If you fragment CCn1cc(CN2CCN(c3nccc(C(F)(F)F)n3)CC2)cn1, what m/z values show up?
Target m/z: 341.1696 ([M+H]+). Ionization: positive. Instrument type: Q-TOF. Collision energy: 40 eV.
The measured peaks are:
strong (>30%): 109.077 [C6H9N2+] 81.045 [C4H5N2+]
medium (5-30%): 142.123 125.016
weak (<5%): 153.047 127.013
